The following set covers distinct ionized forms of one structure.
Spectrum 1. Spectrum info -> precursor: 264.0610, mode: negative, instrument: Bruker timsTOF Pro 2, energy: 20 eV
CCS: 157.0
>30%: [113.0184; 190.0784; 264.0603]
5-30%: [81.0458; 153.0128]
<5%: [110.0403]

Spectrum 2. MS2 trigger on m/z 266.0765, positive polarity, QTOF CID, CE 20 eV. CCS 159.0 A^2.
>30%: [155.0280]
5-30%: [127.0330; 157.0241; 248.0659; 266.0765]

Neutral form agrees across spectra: 265.0683 from 264.0610 as [M-H]-, 265.0692 from 266.0765 as [M+H]+.
{"formula": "C12H12FN3OS", "fragments": "from the [M-H]- precursor, 153.0128 C6H5N2OS-; 113.0184 C4H5N2S-; 81.0458 C4H5N2-", "smiles": "Cn1ccnc1SCC(=O)Nc1cccc(F)c1"}
